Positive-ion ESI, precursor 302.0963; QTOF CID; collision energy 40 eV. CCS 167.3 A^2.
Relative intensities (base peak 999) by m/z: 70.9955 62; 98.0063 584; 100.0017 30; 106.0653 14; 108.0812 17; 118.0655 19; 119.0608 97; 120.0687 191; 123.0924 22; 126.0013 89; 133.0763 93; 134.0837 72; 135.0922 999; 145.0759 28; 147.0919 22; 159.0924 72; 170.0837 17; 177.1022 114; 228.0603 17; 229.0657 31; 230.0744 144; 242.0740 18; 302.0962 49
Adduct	[M+H]+
Candidate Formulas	C11H18ClF2NO4 (-0.7 ppm), C10H18F3N3S2 (-1.3 ppm), C15H15N3O2S (+1.7 ppm), C8H20N3O5PS (+9.6 ppm); 45 CHNOPSFCl formulas within 10 ppm
Formula	C15H15N3O2S
Fragments	135.0922 C8H11N2+, 120.0687 C7H8N2+, 98.0063 C4H4NS+
Groups	amide, lactam, benzene ring, thiazole
Smiles	CN1C(=O)CCN(C(=O)Cc2cscn2)c2ccccc21
